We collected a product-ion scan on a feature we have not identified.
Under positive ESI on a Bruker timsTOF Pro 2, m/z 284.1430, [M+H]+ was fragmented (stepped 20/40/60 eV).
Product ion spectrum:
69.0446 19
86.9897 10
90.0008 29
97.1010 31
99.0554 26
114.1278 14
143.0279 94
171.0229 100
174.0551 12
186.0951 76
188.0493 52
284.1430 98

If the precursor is [M+H]+, then M = 284.1430 - 1.0073 = 283.1357 Da.
10 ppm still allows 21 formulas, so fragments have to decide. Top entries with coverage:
C13H21N3O2S +1.0 ppm, 97%
C12H23ClFNO3 +2.4 ppm, 63%
C11H23FNO4P +3.0 ppm, 63%
Flag: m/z 186.0951 has no C12H23ClFNO3-derived formula; C13H21N3O2S gives C9H16NOS+.
Going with C13H21N3O2S here - most fragments fit it, +1.0 ppm off, RDBE 5.
Main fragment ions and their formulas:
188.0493 C6H10N3O2S+, loss of C7H12
186.0951 C9H16NOS+, loss of C4H6N2O
171.0229 C6H7N2O2S+, loss of C7H15N
143.0279 C5H7N2OS+, loss of C8H15NO
97.1010 C7H13+, loss of C6H9N3O2S
Structure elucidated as Cc1noc(CSCC(=O)NC2CCC(C)CC2)n1; its formula is C13H21N3O2S.
